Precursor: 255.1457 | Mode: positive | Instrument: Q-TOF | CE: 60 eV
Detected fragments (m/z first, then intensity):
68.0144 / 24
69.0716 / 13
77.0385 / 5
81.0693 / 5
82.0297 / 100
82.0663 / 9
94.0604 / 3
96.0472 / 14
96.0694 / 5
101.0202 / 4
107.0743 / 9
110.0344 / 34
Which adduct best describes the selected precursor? [M+H]+. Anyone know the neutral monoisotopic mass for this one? 254.1379. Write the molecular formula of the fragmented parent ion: C11H19N4O3+. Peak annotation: 110.0344 C4H4N3O+; 107.0743 C7H9N+; 82.0663 C5H8N+; 77.0385 C6H5+; 69.0716 C5H9+. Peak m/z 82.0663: C5H8N+. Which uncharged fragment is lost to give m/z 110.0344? C7H15NO2. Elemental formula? C11H18N4O3. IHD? 5. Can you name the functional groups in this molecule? carboxylic acid, amide. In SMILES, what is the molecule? CCC(CC)(CC(=O)O)NC(=O)c1cn(C)nn1. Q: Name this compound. 3-ethyl-3-[(1-methyl-1H-1,2,3-triazol-4-yl)formamido]pentanoic acid.
